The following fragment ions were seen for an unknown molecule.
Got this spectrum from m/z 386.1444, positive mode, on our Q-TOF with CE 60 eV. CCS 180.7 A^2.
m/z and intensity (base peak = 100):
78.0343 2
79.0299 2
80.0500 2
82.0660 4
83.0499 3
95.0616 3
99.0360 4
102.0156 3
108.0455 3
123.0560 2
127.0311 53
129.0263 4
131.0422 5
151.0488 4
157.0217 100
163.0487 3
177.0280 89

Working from [M+H]+: M = 386.1444 - 1.0073 = 385.1371 Da.
106 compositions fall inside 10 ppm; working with C16H18F3N5O3 (+2.5 ppm; RDBE 9).
What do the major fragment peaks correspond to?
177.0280 C6H4F3N2O+, loss of C10H15N3O2
151.0488 C5H6F3N2+, loss of C11H13N3O3
129.0263 C5H3F2N2+, loss of C11H16FN3O3
82.0660 C5H8N+, loss of C11H11F3N4O3
Bond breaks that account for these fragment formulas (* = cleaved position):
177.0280 *C(=O)c1ccnn1CC(F)(F)F
151.0488 *c1ccnn1CC(F)(F)F
The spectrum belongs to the C16H18F3N5O3 compound O=C(NC1(c2nc(C3CC3)no2)CCOCC1)c1ccnn1CC(F)(F)F.
